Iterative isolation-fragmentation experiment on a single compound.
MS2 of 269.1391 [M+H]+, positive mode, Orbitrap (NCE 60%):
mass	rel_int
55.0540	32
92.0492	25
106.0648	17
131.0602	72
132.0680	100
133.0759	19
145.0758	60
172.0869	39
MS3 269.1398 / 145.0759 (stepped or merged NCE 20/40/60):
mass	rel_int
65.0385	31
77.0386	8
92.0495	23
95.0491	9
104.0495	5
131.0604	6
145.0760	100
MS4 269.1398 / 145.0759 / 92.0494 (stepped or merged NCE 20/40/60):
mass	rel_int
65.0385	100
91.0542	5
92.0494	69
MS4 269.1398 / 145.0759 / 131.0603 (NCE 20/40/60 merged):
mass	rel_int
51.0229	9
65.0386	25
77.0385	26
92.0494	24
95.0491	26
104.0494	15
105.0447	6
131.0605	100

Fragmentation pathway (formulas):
C15H17N4O+, minus C6H8N2O gives C9H9N2+, minus C3H3N gives C6H6N+
C15H17N4O+, minus C6H8N2O gives C9H9N2+, minus CH2 gives C8H7N2+
Give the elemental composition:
C15H16N4O
Putative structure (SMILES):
Cc1nc2ccccc2n1Cc1noc(C2(C)CC2)n1
